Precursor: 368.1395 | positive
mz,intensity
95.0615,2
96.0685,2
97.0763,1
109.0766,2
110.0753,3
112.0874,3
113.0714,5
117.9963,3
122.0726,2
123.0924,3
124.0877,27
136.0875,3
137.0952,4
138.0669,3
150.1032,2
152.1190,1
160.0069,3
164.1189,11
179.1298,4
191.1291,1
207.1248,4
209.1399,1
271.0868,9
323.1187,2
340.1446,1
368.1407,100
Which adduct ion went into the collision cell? [M+H]+
If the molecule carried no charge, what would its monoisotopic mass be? 367.1314
Which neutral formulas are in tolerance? C13H15F2N9O2 (+1.5 ppm), C15H21N5O4S (+2.2 ppm), C16H22FN5S2 (+5.9 ppm), C11H23F2NO10 (+8.8 ppm), C13H26F4NO2PS (-9.7 ppm); 88 CHNOPSFCl formulas within 10 ppm
Formula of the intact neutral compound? C15H21N5O4S
Formula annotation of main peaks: 271.0868 C10H15N4O3S+; 164.1189 C9H14N3+; 124.0877 C6H10N3+
Connectivity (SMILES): Cc1cc(N2CCCC(NS(=O)(=O)c3c(C)noc3C)C2=O)n(C)n1
Which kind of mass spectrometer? Bruker timsTOF Pro 2
CE: 20/40/60 eV combined
Collision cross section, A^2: 184.0
